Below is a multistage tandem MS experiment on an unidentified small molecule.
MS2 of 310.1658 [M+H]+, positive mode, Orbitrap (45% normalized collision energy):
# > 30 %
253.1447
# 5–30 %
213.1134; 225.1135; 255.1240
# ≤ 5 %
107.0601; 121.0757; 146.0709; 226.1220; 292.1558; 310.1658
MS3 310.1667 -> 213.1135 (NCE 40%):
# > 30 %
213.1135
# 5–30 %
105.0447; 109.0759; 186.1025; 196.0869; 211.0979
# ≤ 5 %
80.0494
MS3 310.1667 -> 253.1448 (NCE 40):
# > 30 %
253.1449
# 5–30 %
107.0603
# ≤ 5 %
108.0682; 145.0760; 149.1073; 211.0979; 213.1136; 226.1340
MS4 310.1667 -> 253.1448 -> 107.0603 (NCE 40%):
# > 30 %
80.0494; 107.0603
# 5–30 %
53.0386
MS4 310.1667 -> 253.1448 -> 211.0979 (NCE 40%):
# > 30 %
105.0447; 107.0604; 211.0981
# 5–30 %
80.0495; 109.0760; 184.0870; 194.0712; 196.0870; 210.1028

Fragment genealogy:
C17H20N5O+ -(C5H7NO)-> C12H13N4+
C17H20N5O+ -(C2H3NO)-> C15H17N4+ -(C3H6)-> C12H11N4+
- Assigned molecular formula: C17H19N5O
- Structural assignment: CC1=NOC(CNc2nc(-c3cccnc3)nc3c2CCC3)C1
